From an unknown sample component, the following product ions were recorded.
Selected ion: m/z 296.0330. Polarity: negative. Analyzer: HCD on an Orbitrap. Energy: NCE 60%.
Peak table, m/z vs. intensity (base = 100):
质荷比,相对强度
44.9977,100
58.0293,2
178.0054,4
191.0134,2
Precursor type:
[M+HCOO]-
Molecular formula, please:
C12H10ClNO3
Elucidated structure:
CCn1cc(C(=O)O)c(=O)c2cc(Cl)ccc21
What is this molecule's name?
6-chloro-1-ethyl-4-oxo-1,4-dihydroquinoline-3-carboxylic acid
